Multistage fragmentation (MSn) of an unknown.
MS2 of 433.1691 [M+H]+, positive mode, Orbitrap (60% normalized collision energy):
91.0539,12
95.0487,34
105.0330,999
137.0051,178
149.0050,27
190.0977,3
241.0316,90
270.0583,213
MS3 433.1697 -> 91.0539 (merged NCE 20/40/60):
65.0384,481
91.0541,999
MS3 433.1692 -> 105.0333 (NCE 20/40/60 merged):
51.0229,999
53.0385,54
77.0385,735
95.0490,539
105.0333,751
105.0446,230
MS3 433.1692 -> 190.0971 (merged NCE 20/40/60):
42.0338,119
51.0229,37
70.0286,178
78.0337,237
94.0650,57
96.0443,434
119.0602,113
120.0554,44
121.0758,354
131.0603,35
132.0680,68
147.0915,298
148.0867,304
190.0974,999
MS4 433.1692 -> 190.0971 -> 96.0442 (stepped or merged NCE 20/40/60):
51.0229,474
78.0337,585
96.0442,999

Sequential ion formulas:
C24H25N4O2S+ -(C17H20N4OS)-> C7H5O+
C24H25N4O2S+ -(C14H13NOS)-> C10H12N3O+ -(C5H6N2)-> C5H6NO+
1. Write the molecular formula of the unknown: C24H24N4O2S
2. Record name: 1-{5-BENZOYL-4H,5H,6H,7H-THIENO[3,2-C]PYRIDINE-2-CARBONYL}-4-(PYRIDIN-2-YL)PIPERAZINE
3. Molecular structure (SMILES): O=C(c1ccccc1)N1CCc2sc(C(=O)N3CCN(c4ccccn4)CC3)cc2C1
